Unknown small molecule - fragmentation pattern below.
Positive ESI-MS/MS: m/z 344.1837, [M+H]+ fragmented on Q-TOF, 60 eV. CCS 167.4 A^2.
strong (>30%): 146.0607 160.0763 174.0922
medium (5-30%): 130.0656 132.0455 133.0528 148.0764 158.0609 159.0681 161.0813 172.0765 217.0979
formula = C16H21N7O2
smiles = CC(NC(=O)N1CC2CC(C1)c1cccc(=O)n1C2)c1nnnn1C
